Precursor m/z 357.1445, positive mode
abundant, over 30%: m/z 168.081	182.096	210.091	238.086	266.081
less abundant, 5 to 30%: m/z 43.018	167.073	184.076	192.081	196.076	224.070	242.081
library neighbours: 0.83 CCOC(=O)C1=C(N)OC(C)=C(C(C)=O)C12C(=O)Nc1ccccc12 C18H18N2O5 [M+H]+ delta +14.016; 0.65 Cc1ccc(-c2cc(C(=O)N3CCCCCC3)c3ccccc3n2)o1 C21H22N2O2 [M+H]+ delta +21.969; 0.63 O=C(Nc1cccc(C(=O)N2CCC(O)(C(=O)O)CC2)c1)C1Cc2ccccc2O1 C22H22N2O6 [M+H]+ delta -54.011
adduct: [M+H]+
candidate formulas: C19H20N2O5 (0.0 ppm), C11H22ClFN6O4 (-0.8 ppm), C14H20F4N2O4 (+3.7 ppm), C16H27ClF2O2S (-4.5 ppm), C17H25O6P (-4.6 ppm); 39 CHNOPSFCl formulas within 5 ppm
formula: C19H20N2O5
fragments: 266.081 C16H12NO3+, 238.086 C15H12NO2+, 210.091 C14H12NO+
rdbe: 11
name: ethyl 5'-acetyl-2'-amino-1,6'-dimethyl-2-oxo-1,2-dihydrospiro[indole-3,4'-pyran]-3'-carboxylate
smiles: CCOC(=O)C1=C(N)OC(C)=C(C(C)=O)C12C(=O)N(C)c1ccccc12
instrument: Orbitrap ID-X
collision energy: NCE 60%
